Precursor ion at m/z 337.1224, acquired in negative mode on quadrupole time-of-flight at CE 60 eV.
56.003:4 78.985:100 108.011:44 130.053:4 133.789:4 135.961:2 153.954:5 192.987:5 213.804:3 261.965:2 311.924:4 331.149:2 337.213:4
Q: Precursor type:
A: [M-H]-
Q: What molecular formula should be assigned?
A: C16H22N2O4S
Q: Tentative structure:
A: C(=O)(CS(=O)(=O)NC)NC1c2ccccc2CC12CCOCC2
Q: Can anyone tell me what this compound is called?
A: N-{1,3-dihydrospiro[indene-2,4'-oxan]-3-yl}-2-(methylsulfamoyl)acetamide
